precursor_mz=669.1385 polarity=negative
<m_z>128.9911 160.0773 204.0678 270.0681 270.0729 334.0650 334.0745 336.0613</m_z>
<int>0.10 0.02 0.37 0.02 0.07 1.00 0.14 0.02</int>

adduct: [2M-H]-
formula: C17H15ClFNO3
fragments: 334.0650 C17H14ClFNO3-; 128.9911 C6H3ClF-
smiles: CC(Cc1ccc(NC(=O)c2ccc(Cl)cc2F)cc1)C(=O)O
instrument: Bruker timsTOF Pro 2
collision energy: 20/40/60 eV combined
ccs: 244.5
